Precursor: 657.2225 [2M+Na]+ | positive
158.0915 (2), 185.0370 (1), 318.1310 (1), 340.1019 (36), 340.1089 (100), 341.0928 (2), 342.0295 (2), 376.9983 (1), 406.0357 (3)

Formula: C16H16FN3O3
Smiles: O=C(NC(CO)c1cccc(F)c1)c1cc(=O)[nH]c(C2CC2)n1
Instrument: Bruker timsTOF Pro 2
Collision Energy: stepped 20/40/60 eV
Ccs: 251.3
